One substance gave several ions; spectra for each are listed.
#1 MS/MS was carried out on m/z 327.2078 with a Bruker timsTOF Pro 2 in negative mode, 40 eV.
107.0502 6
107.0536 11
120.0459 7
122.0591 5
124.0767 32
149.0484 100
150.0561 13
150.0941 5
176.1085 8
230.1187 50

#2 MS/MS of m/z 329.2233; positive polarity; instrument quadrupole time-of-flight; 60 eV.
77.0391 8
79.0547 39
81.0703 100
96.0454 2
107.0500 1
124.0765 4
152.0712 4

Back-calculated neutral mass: 328.2151 from 327.2078 as [M-H]-, 328.2160 from 329.2233 as [M+H]+.
1. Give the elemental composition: C20H28N2O2
2. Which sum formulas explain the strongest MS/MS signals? from the [M+H]+ precursor, 152.0712 C8H10NO2+, 124.0765 C7H10NO+, 81.0703 C6H9+, 79.0547 C6H7+, 77.0391 C6H5+
3. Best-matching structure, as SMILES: C1CCC=CC1NC(=O)C1CC=CCC1C(=O)NC1C=CCCC1
